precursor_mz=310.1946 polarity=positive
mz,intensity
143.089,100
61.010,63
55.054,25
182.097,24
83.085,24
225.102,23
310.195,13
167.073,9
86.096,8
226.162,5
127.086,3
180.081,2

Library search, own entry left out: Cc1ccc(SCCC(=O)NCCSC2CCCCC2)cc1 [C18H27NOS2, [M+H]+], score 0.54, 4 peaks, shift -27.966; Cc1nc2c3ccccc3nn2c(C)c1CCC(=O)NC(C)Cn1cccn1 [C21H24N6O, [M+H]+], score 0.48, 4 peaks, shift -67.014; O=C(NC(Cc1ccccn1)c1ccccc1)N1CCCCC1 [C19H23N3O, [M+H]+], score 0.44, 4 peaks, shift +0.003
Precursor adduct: [M+H]+
MolecularFormula: C16H27N3OS
Identify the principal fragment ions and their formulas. 143.089 C8H15S+; 86.096 C5H12N+; 83.085 C6H11+; 61.010 C2H5S+; 55.054 C4H7+
Identify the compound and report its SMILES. Cc1nc(C2(NCCSC3CCCCC3)CCCC2)no1
Instrument: Orbitrap ID-X
CE: merged NCE 15/20/60
